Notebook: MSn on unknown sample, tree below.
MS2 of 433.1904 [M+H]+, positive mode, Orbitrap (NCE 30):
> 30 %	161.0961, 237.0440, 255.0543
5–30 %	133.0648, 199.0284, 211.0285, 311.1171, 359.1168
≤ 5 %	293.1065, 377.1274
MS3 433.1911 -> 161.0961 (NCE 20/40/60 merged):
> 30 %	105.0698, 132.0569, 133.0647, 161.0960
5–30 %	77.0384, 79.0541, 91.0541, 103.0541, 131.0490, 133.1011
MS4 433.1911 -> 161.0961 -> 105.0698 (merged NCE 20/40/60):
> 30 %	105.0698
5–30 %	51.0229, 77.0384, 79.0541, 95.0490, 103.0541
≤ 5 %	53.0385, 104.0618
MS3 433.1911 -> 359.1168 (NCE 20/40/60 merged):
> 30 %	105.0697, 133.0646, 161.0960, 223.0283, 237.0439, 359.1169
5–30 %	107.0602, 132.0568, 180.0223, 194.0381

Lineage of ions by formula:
C21H29N4O4S+ -(C10H16N4O3S)-> C11H13O+ -(C3H4O)-> C8H9+
C21H29N4O4S+ -(C4H10O)-> C17H19N4O3S+
Q: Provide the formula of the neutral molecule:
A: C21H28N4O4S
Q: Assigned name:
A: 8-butan-2-ylsulfanyl-7-[3-(4-ethylphenoxy)-2-hydroxypropyl]-3-methylpurine-2,6-dione
Q: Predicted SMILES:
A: CCc1ccc(OCC(O)Cn2c(SC(C)CC)nc3c2c(=O)[nH]c(=O)n3C)cc1
